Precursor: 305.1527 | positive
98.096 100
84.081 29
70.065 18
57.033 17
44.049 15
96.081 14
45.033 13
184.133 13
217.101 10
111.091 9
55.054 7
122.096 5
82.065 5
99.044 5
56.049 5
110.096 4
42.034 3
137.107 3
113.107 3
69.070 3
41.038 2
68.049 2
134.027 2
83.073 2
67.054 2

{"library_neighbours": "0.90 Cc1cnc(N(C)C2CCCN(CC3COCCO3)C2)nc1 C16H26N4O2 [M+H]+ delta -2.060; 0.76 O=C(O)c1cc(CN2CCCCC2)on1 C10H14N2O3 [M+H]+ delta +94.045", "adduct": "[M+H]+", "candidate_formulas": "C16H21ClN4 (-0.2 ppm), C13H24N2O4S (-0.8 ppm), C11H18F2N6O2 (-1.7 ppm), C13H21F5O2 (-2.5 ppm); 13 CHNOPSFCl formulas within 5 ppm", "formula": "C13H24N2O4S", "diagnostic_ions": "84.081 = tetrahydropyridinium (piperidine type)", "groups": "tertiary amine, sulfonamide, piperidine", "smiles": "O=S(=O)(NC1CCCN(CC2COCCO2)C1)C1CC1", "instrument": "Orbitrap ID-X", "collision_energy": "60% (normalized)"}
